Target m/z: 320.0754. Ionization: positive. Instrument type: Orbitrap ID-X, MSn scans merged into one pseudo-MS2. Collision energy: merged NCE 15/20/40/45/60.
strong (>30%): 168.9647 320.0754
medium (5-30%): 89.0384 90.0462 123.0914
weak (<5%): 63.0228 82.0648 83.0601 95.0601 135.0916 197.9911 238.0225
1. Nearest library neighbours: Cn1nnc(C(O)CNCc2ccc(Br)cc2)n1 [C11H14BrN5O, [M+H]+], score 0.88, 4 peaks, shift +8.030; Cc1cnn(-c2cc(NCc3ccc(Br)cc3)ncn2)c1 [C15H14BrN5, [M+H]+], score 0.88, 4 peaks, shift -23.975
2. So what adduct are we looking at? [M+H]+
3. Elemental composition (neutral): C15H18BrN3
4. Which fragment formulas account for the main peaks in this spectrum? 238.0225 C11H13BrN+; 168.9647 C7H6Br+; 123.0914 C7H11N2+; 90.0462 C7H6+; 89.0384 C7H5+; 82.0648 C5H8N+
5. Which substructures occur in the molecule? tertiary amine, benzene ring, imidazole, aryl bromide
6. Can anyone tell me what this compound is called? 1-({1-[(2-bromophenyl)methyl]azetidin-3-yl}methyl)-2-methyl-1H-imidazole
7. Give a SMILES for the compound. Cc1nccn1CC1CN(Cc2ccccc2Br)C1
